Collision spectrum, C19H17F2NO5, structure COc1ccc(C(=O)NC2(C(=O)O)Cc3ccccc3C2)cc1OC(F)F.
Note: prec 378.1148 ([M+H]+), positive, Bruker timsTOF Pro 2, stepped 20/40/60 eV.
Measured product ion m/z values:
m/z	INTENSITY [%]
77.0394	3
95.0297	5
95.0498	2
110.0168	5
123.0439	3
132.0812	7
151.0396	8
173.0414	3
201.0368	100
Collision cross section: 183.5
